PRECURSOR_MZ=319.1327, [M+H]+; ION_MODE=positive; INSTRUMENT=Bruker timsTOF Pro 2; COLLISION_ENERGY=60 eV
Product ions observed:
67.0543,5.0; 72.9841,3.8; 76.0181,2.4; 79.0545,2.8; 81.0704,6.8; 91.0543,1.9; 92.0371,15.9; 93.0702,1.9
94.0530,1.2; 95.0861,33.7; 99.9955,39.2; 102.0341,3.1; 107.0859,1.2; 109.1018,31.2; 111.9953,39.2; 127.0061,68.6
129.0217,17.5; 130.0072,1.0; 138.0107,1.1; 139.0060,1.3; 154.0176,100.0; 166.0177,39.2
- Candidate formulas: C12H20FN4O3P (-0.9 ppm), C16H19ClN4O (+2.2 ppm), C16H27ClS2 (+3.6 ppm), C18H19FO4 (-4.1 ppm), C17H22N2S2 (+9.4 ppm); 56 CHNOPSFCl formulas within 10 ppm
- Elemental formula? C16H19ClN4O
- Major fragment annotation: 166.0177 C7H5ClN3+; 154.0176 C6H5ClN3+; 95.0861 C7H11+
- Functional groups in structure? amide; pyridine; aryl chloride
- Proper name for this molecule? 2-{bicyclo[2.2.1]heptan-2-yl}-N-({6-chloro-[1,2,4]triazolo[4,3-a]pyridin-3-yl}methyl)acetamide
- Compound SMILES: c1c(Cl)ccc2nnc(CNC(=O)CC3CC4CCC3C4)n12
